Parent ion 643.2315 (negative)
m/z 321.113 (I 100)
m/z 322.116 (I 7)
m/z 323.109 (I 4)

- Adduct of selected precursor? [2M-H]-
- Determine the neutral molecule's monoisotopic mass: 322.1197
- Give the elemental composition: C15H19ClN4O2
- Which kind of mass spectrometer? Bruker timsTOF Pro 2
- Which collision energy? 20 eV
- CCS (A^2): 242.2
